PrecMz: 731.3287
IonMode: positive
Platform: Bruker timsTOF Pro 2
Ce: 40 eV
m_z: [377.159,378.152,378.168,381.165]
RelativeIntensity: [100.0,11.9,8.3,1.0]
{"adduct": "[2M+Na]+", "formula": "C19H22N4O3", "fragments": "377.159 C19H22N4NaO3+"}
